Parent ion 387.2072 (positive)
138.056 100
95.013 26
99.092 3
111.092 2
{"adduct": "[M+H]+", "formula": "C17H30N4O4S", "rdbe": "5", "smiles": "CCCN(CCC)S(=O)(=O)N1CCN(CCNC(=O)c2ccco2)CC1", "instrument": "Bruker timsTOF Pro 2", "collision_energy": "40 eV", "ccs": "196.1"}
